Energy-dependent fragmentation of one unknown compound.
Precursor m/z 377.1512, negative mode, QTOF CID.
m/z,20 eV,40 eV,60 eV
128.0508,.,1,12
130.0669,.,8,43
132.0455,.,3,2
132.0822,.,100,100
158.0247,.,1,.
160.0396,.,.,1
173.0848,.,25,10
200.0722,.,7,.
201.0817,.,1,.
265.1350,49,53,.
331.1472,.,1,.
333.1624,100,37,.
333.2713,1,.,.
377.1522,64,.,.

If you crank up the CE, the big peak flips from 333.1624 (C21H21N2O2-) to 132.0822 (C9H10N-).
Adduct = [M-H]-
Formula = C22H22N2O4
Smiles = O=C(Cc1ccc(NC(=O)C2(C(=O)O)CC2)cc1)N1CCCc2ccccc21
Name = 1-({4-[2-oxo-2-(1,2,3,4-tetrahydroquinolin-1-yl)ethyl]phenyl}carbamoyl)cyclopropane-1-carboxylic acid
